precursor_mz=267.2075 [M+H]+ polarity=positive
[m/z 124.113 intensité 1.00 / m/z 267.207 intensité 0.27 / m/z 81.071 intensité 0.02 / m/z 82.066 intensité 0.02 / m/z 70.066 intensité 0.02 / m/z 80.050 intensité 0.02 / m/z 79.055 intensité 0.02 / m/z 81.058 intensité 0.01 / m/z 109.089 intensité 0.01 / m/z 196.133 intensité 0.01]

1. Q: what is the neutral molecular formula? C15H26N2O2
2. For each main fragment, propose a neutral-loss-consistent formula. 124.113 C8H14N+
3. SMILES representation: O=C(NCC1CCCC1O)C(C1CC1)N1CCCC1
4. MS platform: Bruker timsTOF Pro 2
5. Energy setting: stepped 20/40/60 eV
